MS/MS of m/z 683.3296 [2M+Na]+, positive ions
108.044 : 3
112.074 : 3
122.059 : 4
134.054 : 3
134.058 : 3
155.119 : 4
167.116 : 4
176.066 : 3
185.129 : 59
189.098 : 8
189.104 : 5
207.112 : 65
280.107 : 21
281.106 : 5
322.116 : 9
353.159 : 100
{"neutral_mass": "330.1692", "formula": "C17H22N4O3", "precursor_ion": "C34H44N8NaO6+", "fragments": "353.159 C17H22N4NaO3+, 322.116 C16H17N3NaO3+, 280.107 C14H15N3NaO2+, 185.129 C9H17N2O2+, 122.059 C5H9NNaO+", "groups": "amide; alcohol; tertiary amine; benzene ring; piperidine", "smiles": "CNC(=O)CC1(O)CCCN(Cc2nc(-c3ccccc3)no2)C1", "instrument": "Bruker timsTOF Pro 2", "collision_energy": "60 eV", "ccs": "245.9"}
